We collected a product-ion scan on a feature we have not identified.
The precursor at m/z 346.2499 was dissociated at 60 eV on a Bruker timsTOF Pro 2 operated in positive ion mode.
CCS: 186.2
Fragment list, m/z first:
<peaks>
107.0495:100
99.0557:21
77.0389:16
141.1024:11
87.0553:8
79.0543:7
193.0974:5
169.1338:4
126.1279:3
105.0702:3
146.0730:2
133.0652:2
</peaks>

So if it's [M+H]+, the molecule itself is 346.2499 - 1.0073 = 345.2426 Da.
How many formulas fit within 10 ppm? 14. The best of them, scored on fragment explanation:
C17H32FN3O3 -0.4 ppm, 31%
C20H31N3O2 +2.9 ppm, 100%
C15H32ClN7 +5.4 ppm, 62%
C17H35N3O2S -6.9 ppm, 30%
C13H28FN9O +7.4 ppm, 96%
Best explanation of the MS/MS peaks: C20H31N3O2 (+2.9 ppm, RDBE 7).
Which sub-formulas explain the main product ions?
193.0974 C10H13N2O2+, loss of C10H19N
141.1024 C7H13N2O+, loss of C13H19NO
107.0495 C7H7O+, loss of C13H25N3O
99.0557 C4H7N2O+, loss of C16H25NO
87.0553 C3H7N2O+, loss of C17H25NO
79.0543 C6H7+, loss of C14H25N3O2
77.0389 C6H5+, loss of C14H27N3O2; phenyl
Structure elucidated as CC1CCCCN1CCNC(=O)N(Cc1cccc(O)c1)CC1CC1; its formula is C20H31N3O2.
